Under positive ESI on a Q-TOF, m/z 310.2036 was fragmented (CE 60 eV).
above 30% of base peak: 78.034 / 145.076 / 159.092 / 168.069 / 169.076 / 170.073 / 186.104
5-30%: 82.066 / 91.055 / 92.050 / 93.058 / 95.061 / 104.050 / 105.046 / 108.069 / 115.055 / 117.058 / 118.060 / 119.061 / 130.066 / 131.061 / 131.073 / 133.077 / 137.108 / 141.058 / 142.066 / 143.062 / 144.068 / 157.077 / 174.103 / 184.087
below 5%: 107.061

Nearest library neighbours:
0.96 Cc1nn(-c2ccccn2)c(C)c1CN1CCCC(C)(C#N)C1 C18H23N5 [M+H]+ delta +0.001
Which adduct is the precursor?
[M+H]+
Possible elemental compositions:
C15H24FN5O (-0.5 ppm), C18H23N5 (+3.2 ppm), C12H25F2N5O2 (-4.2 ppm), C13H29FN3O2P (-5.9 ppm), C15H27N5S (-7.7 ppm); 14 CHNOPSFCl formulas within 10 ppm
Formula:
C18H23N5
PRECURSOR_FORMULA:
C18H24N5+
Inferred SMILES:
Cc1nn(-c2ccccn2)c(C)c1CN1CCCC(CC#N)C1
